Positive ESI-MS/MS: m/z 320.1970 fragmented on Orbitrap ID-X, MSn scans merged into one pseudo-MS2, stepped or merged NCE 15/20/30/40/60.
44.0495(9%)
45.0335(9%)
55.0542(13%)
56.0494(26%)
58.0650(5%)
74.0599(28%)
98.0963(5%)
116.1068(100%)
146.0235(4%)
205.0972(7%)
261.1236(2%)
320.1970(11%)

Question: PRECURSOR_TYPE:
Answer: [M+H]+
Question: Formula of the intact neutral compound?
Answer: C17H25N3O3
Question: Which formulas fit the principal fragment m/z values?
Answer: 116.1068 C6H14NO+; 74.0599 C3H8NO+; 56.0494 C3H6N+
Question: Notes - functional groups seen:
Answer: amide; urea; benzene ring
Question: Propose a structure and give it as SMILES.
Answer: CCCNC(=O)c1cccc(NC(=O)N2CCOCC(C)C2)c1
